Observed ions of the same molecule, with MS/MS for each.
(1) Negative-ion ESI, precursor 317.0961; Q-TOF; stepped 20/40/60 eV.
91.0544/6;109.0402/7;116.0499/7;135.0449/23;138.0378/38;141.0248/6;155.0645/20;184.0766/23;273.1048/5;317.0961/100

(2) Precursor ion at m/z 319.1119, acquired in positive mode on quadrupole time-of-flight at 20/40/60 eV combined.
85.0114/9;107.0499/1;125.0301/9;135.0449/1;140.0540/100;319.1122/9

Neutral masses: 318.1034 from 317.0961 as [M-H]-, 318.1046 from 319.1119 as [M+H]+.
{"formula": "C16H18N2O3S", "fragments": "from the [M+H]+ precursor, 140.0540 C7H10NS+; 125.0301 C6H7NS+", "smiles": "CCc1nc(C(C)NC(=O)Cc2ccc(C(=O)O)cc2)cs1", "name": "4-({[1-(2-ethyl-1,3-thiazol-4-yl)ethyl]carbamoyl}methyl)benzoic acid"}
